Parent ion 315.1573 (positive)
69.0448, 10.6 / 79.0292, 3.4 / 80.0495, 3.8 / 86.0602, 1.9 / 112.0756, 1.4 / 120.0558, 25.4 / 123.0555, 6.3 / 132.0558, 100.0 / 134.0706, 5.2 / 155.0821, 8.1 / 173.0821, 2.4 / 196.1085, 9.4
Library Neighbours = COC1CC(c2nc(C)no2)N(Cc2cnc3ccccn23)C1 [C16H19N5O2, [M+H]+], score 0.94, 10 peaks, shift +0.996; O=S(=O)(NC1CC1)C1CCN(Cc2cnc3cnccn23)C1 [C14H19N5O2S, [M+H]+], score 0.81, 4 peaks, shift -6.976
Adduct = [M+H]+
Formula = C15H18N6O2
Smiles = C1C(OC)CN(Cc2cnc3ncccn23)C1c1nc(C)no1
Instrument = Bruker timsTOF Pro 2
Collision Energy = 40 eV
Ccs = 168.6
